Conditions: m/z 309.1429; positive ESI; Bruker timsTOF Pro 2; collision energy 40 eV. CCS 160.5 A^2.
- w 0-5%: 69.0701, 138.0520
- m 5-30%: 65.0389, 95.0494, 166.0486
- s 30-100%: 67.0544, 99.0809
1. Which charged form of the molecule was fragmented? [M+H]+
2. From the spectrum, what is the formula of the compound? C13H19F3N2O3
3. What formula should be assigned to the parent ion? C13H20F3N2O3+
4. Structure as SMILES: FC(F)(F)C1CN(C(=O)C2(COC)CCC2)CC1C(N)=O
